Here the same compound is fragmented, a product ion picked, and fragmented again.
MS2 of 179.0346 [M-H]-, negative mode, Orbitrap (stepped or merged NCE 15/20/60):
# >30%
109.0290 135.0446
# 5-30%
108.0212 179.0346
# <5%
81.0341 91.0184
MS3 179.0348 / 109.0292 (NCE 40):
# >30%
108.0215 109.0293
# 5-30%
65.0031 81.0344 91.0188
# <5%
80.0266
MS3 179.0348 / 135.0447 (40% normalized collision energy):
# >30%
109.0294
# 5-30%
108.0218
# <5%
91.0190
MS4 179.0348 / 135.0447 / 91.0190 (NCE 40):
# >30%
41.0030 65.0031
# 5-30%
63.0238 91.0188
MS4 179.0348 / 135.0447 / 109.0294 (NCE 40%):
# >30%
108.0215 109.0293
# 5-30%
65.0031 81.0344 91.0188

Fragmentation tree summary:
C9H7O4-, minus C3H2O2 gives C6H5O2-
C9H7O4-, minus CO2 gives C8H7O2-, minus C2H4O gives C6H3O-
C9H7O4-, minus CO2 gives C8H7O2-, minus C2H2 gives C6H5O2-
Q: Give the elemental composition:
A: C9H8O4
Q: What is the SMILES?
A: O=C(O)C1COc2ccccc2O1
